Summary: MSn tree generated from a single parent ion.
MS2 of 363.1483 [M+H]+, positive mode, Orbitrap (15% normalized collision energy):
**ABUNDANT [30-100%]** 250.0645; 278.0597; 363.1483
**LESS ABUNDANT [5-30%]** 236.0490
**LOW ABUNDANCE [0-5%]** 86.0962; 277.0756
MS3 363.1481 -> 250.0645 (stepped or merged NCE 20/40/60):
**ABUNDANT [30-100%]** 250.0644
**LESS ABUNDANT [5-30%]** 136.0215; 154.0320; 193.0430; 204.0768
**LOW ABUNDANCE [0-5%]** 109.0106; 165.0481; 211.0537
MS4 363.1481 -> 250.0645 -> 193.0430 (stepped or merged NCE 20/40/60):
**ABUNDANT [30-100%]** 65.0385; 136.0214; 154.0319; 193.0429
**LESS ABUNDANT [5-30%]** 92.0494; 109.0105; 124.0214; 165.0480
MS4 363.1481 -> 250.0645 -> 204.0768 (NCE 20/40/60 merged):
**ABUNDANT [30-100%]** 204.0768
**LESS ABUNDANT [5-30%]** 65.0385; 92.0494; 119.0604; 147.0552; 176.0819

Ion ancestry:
C17H23N4O3S+ -(C6H11NO)-> C11H12N3O2S+ -(C2H3NO)-> C9H9N2OS+
C17H23N4O3S+ -(C6H11NO)-> C11H12N3O2S+ -(CH2S)-> C10H10N3O2+
{"formula": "C17H22N4O3S", "smiles": "Cc1cnc2c(c1SCC(=O)NC1CCCC1)c(=O)n(C)c(=O)n2C"}
